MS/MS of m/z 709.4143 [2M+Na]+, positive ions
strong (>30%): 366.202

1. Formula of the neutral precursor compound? C17H25N7O
2. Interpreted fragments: 366.202 C17H25N7NaO+
3. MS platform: Bruker timsTOF Pro 2
4. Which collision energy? 40 eV
5. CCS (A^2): 258.1
